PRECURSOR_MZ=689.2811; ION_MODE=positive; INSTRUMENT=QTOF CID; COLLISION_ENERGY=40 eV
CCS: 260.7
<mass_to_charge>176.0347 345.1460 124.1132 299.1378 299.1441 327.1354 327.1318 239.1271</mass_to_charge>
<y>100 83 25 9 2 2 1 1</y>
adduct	[2M+H]+
formula	C18H20N2O5
precursor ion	C36H41N4O10+
fragments	345.1460 C18H21N2O5+, 299.1378 C17H19N2O3+, 176.0347 C9H6NO3+, 124.1132 C8H14N+
smiles	N1(C(=O)c2ccc3c(c2)OCC(=O)N3)C(C(=O)O)CC2CCCCC21
name	1-(3-oxo-3,4-dihydro-2H-1,4-benzoxazine-7-carbonyl)-octahydro-1H-indole-2-carboxylic acid
